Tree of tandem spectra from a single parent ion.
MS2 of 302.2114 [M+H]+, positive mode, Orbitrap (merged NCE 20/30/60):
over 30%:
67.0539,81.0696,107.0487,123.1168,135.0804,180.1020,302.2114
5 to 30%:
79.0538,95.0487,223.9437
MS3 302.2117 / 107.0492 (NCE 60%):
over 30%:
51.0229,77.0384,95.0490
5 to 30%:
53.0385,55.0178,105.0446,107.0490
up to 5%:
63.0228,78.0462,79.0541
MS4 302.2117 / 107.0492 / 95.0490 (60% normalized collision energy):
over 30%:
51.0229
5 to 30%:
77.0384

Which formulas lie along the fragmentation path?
C19H28NO2+, minus C12H21NO gives C7H7O+, minus C gives C6H7O+
Assigned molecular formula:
C19H27NO2
Propose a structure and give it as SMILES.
CCC(Oc1ccccc1)C(=O)NC(C)C1CC2CCC1C2
